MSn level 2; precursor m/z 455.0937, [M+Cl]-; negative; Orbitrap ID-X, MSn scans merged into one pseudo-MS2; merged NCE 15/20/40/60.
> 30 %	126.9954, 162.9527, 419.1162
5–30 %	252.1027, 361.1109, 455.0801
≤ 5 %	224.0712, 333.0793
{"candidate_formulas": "C24H21ClN2O3 (+0.5 ppm), C14H16N10O6 (-2.7 ppm), C13H22FN8O3PS (-3.4 ppm), C20H14F2N8O (-3.7 ppm); 106 CHNOPSFCl formulas within 5 ppm", "formula": "C24H21ClN2O3", "fragments": "419.1162 C24H20ClN2O3-, 361.1109 C22H18ClN2O-, 333.0793 C20H14ClN2O-, 252.1027 C16H14NO2-, 224.0712 C14H10NO2-, 126.9954 C6H4ClO-", "smiles": "O=C(c1ccccc1)N1CCCc2ccc(NC(=O)COc3ccc(Cl)cc3)cc21", "name": "N-(1-benzoyl-1,2,3,4-tetrahydroquinolin-7-yl)-2-(4-chlorophenoxy)acetamide"}
